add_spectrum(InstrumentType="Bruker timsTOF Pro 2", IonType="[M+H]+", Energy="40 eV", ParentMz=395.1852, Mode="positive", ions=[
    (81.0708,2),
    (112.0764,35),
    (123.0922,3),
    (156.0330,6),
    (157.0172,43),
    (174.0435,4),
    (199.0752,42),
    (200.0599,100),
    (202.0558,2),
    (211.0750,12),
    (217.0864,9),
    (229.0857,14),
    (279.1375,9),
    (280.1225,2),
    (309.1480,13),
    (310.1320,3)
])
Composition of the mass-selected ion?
C19H28ClN4O3+
Chemical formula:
C19H27ClN4O3
Total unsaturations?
8
What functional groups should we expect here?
amide, pyrazole, aryl chloride
Compound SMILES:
Cc1c(Cl)c(C(=O)N2CCN(C(=O)C3CC3)C3(CCOCC3)CC2)nn1C
Compound:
10-(4-chloro-1,5-dimethyl-1H-pyrazole-3-carbonyl)-7-cyclopropanecarbonyl-3-oxa-7,10-diazaspiro[5.6]dodecane
